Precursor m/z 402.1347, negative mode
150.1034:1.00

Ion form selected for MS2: [M+HCOO]-
Q: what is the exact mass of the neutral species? 357.1356
Proposed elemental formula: C18H20ClN5O
Rings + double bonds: 11
What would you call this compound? 1-{2-[3-(3-chlorophenyl)-1,2,4-oxadiazol-5-yl]ethyl}-4-(1H-imidazol-2-yl)piperidine
What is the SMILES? Clc1cccc(-c2noc(CCN3CCC(c4ncc[nH]4)CC3)n2)c1
MS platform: Bruker timsTOF Pro 2
Collision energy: stepped 20/40/60 eV
CCS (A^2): 281.1
